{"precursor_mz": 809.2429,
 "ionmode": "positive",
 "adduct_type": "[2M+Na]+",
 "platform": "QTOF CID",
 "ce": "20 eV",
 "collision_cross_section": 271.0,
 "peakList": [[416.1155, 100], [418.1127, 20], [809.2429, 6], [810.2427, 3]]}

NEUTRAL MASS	393.1255
FORMULA	C19H21ClFN3O3
PRECURSOR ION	C38H42Cl2F2N6NaO6+
